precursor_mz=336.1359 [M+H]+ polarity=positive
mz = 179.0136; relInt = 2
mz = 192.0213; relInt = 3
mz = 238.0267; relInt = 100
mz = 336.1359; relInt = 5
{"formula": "C18H22ClNO3", "precursor_ion": "C18H23ClNO3+", "fragments": "238.0267 C11H9ClNO3+, 192.0213 C10H7ClNO+", "class": "Benzene and substituted derivatives / Phenoxyacetic acid derivatives", "smiles": "CCCCCC(C)OC(=O)COc1ccc(Cl)c2cccnc12", "name": "Cloquintocet-mexyl", "instrument": "Orbitrap ID-X", "collision_energy": "20% (normalized)"}
